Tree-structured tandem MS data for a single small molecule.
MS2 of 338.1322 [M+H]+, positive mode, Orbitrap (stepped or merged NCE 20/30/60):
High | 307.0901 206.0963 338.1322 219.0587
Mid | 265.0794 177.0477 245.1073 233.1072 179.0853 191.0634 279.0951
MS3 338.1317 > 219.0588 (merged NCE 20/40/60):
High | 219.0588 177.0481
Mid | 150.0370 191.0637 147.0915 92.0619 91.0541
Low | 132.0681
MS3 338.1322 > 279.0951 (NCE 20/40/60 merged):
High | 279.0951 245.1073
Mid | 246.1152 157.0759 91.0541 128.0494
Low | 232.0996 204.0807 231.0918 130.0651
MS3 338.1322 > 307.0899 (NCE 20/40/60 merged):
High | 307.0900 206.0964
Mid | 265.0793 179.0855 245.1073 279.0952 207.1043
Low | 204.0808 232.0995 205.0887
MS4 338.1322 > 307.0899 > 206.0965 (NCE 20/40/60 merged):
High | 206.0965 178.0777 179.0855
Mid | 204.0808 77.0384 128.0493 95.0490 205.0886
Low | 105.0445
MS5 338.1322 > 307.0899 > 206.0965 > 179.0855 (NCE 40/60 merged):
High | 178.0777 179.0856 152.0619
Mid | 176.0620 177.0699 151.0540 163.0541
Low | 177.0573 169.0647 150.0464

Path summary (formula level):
C19H20N3OS+ -(C8H9N)-> C11H11N2OS+
C19H20N3OS+ -(C2H5NO)-> C17H15N2S+
C19H20N3OS+ -(CH5N)-> C18H15N2OS+
Question: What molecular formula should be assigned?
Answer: C19H19N3OS
Question: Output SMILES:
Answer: CNC(=O)CSc1ncc(-c2ccccc2)n1-c1ccccc1C
